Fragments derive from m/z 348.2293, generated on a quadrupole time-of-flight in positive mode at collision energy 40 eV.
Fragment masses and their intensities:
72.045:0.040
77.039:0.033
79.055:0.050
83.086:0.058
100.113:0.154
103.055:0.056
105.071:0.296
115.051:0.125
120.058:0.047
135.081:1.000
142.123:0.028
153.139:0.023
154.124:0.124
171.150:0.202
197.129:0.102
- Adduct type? [M+H]+
- What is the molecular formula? C19H29N3O3
- To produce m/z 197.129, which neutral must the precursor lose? C9H13NO
- Key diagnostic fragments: 77.039 = phenyl
- Proposed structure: COc1ccccc1C(C)NC(=O)NCCC(=O)NC1CCCCC1
